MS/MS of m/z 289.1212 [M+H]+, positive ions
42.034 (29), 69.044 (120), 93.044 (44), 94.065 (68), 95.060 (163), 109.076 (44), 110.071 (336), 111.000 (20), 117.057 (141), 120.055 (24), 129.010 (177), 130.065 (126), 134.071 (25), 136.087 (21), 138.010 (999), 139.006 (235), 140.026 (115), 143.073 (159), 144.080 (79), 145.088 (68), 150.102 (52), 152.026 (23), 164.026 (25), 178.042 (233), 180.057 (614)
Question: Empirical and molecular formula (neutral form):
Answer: C15H17ClN4
Question: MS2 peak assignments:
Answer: 180.057 C10H11ClN+; 178.042 C10H9ClN+; 143.073 C10H9N+; 138.010 C7H5ClN+; 130.065 C9H8N+; 117.057 C8H7N+; 110.071 C5H8N3+; 95.060 C5H7N2+
Question: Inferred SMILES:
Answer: Cc1nccc(NC2CCN(c3ccc(Cl)cc3)C2)n1
Question: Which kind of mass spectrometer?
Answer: Orbitrap ID-X
Question: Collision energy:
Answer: NCE 60
